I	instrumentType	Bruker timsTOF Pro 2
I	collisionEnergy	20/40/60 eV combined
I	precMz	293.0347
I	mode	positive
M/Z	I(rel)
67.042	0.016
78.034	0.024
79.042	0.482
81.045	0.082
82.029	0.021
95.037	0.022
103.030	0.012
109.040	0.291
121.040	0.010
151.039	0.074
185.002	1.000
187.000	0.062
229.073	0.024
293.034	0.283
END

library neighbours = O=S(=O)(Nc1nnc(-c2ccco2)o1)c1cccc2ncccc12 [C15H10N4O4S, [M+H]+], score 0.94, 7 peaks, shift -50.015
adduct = [M+H]+
formula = C11H8N4O4S
smiles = O=S(=O)(Nc1nnc(-c2ccco2)o1)c1cccnc1
name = N-[5-(furan-2-yl)-1,3,4-oxadiazol-2-yl]pyridine-3-sulfonamide
